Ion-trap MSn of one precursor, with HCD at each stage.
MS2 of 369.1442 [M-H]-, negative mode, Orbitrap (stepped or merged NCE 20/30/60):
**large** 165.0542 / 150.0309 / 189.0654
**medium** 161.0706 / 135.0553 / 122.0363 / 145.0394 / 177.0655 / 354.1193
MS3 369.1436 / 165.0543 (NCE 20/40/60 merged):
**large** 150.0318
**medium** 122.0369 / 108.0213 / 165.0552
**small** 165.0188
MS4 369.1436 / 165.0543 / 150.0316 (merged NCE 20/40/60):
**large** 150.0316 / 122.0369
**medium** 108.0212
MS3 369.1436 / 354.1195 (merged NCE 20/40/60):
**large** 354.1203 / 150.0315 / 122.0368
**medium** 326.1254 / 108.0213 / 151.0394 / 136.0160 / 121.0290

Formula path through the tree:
C20H21N2O5-, minus CH3 gives C19H18N2O5-
- Formula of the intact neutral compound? C20H22N2O5
- Identify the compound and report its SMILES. COc1ccc(C(=O)CCNc2ccc3c(c2)OC(C)C(=O)N3)cc1OC
